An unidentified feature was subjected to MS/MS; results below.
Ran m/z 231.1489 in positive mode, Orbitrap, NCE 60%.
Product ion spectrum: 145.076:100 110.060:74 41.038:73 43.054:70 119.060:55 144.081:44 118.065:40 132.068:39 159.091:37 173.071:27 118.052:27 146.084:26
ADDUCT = [M+H]+
NEUTRAL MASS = 230.1419
PRECURSOR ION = C14H19N2O+
FRAGMENTS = 173.071 C10H9N2O+, 159.091 C10H11N2+, 145.076 C9H9N2+, 144.081 C10H10N+, 119.060 C7H7N2+, 118.052 C7H6N2+, 43.054 C3H7+, 41.038 C3H5+
FORMULA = C14H18N2O
RDBE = 7
GROUPS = ketone; pyridine; pyrazole
SMILES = CC(C)C(=O)c1c(C(C)C)nn2ccccc12
NAME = ibudilast
